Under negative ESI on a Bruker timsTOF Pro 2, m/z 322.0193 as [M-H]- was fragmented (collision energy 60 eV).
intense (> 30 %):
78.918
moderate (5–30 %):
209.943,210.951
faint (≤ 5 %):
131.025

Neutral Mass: 323.0269
Precursor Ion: C13H13BrN3O2-
Fragments: 210.951 C7H4BrN2O-; 209.943 C7H3BrN2O-; 78.918 Br-
Diagnostic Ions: 78.918 = bromide
Formula: C13H14BrN3O2
Rdbe: 8
Groups: amide, benzene ring, aryl bromide
Smiles: NC(=O)CC1(CNc2nc3cc(Br)ccc3o2)CC1
